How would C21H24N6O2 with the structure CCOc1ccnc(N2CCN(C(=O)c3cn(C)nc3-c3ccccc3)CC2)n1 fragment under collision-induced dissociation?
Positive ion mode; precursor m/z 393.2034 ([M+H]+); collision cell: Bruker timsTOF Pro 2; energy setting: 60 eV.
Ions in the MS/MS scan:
mass/charge:
116.050 128.059 130.030 130.066 142.054 144.045 157.077 185.072
rel. int.:
172 64 36 61 171 203 28 999
ion:
- - - - [C9H6N2+] - [C10H9N2+] [C11H9N2O+]
